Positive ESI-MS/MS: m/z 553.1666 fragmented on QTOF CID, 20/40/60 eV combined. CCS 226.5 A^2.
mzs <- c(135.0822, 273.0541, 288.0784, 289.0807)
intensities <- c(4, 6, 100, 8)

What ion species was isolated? [2M+Na]+. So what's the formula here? C12H15N3O2S. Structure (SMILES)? COc1ccc(C)cc1Cn1cnnc1S(C)=O.
